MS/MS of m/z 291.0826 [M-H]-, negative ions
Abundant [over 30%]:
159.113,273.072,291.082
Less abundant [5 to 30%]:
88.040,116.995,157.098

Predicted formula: C10H16N2O8. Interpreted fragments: 273.072 C10H13N2O7-, 159.113 C7H15N2O2-, 157.098 C7H13N2O2-, 88.040 C3H6NO2-. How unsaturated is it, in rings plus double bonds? 4. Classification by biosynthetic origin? Amino acids and Peptides / Small peptides / Aminoacids. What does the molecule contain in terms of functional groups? carboxylic acid; tertiary amine. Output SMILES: O=C(O)CN(CCN(CC(=O)O)CC(=O)O)CC(=O)O. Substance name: EDTA. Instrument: Orbitrap ID-X. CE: merged NCE 20/30/60.
